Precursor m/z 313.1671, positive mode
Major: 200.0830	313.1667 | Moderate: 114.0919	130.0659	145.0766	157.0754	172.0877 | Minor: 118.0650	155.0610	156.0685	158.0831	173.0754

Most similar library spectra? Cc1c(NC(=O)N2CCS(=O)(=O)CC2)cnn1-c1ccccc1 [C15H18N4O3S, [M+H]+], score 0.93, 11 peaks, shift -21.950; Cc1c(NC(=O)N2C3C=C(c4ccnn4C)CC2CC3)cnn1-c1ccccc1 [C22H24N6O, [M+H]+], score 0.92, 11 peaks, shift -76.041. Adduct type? [M+H]+. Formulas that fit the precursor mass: C17H20N4O2 (+3.8 ppm), C13H25FO7 (+4.5 ppm), C17H28OS2 (+5.3 ppm), C9H24N6O4S (+5.9 ppm), C10H17FN10O (+8.8 ppm); 30 CHNOPSFCl formulas within 10 ppm. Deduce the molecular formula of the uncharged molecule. C17H20N4O2. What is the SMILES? c1ccc(-n2ncc(NC(=O)N3C4CCC3COC4)c2C)cc1. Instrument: Bruker timsTOF Pro 2. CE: stepped 20/40/60 eV. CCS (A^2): 180.7.
